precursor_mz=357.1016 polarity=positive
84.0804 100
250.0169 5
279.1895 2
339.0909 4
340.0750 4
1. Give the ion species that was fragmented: [M+H]+
2. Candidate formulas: C17H16N4O3S (0.0 ppm), C15H10F2N8O (-0.7 ppm), C9H18ClFN8O2S (-0.8 ppm), C13H19ClF2N2O5 (-2.1 ppm); 57 CHNOPSFCl formulas within 5 ppm
3. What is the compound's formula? C17H16N4O3S
4. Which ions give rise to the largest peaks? 340.0750 C17H14N3O3S+; 339.0909 C17H15N4O2S+; 84.0804 C5H10N+
5. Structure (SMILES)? NC1(c2noc(-c3csc(-c4ccc5c(c4)OCO5)n3)n2)CCCC1
6. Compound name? 1-{5-[2-(1,3-dioxaindan-5-yl)-1,3-thiazol-4-yl]-1,2,4-oxadiazol-3-yl}cyclopentan-1-amine
7. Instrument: Orbitrap ID-X
8. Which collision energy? NCE 15
